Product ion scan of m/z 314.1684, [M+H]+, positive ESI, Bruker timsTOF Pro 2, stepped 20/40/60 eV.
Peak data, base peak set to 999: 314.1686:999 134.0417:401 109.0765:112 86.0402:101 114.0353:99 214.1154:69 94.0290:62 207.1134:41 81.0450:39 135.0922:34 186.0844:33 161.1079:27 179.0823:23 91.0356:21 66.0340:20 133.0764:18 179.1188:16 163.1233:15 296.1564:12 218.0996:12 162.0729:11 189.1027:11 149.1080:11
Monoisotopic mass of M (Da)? 313.1602. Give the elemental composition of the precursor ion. C15H22F2N3O2+. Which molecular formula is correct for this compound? C15H21F2N3O2. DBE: 6. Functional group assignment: amide; pyrrolidine; pyrazole. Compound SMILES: CCn1cc(C2OCCCC2C(=O)N2CCC(F)(F)C2)cn1. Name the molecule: rac-4-[(2R,3R)-3-(3,3-difluoropyrrolidine-1-carbonyl)oxan-2-yl]-1-ethyl-1H-pyrazole.
